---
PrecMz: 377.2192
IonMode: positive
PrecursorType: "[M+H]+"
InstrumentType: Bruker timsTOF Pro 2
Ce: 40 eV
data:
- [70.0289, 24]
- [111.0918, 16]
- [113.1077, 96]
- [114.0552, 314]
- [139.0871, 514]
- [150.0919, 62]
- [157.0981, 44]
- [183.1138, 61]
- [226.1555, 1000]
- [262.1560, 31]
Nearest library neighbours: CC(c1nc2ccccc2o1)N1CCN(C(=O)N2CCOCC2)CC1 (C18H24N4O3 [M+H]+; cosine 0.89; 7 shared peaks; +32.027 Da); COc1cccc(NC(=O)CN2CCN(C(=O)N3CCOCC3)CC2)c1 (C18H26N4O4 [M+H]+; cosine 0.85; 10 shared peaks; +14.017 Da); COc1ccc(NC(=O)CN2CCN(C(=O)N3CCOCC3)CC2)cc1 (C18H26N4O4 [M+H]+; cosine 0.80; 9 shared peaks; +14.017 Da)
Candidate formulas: C14H31F3N4O2S (-0.2 ppm), C12H28N10O2S (+0.5 ppm), C19H28N4O4 (+2.3 ppm); 44 CHNOPSFCl formulas within 10 ppm
What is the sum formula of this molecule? C19H28N4O4
Annotate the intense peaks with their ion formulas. 262.1560 C14H20N3O2+; 226.1555 C11H20N3O2+; 183.1138 C9H15N2O2+; 157.0981 C7H13N2O2+; 150.0919 C9H12NO+; 139.0871 C7H11N2O+; 114.0552 C5H8NO2+; 113.1077 C6H13N2+
Give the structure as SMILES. COc1ccccc1NC(=O)C(C)N1CCN(C(=O)N2CCOCC2)CC1
